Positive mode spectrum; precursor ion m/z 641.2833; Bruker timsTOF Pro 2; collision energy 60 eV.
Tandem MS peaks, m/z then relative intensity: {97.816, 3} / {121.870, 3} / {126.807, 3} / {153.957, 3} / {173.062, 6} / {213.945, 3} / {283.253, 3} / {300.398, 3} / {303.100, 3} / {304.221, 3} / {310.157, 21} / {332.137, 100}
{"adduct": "[2M+Na]+", "precursor_ion": "C36H38N6NaO4+", "formula": "C18H19N3O2", "rdbe": "11", "smiles": "CCc1ccc2occ(C(=O)NC(C)c3nccc(C)n3)c2c1"}
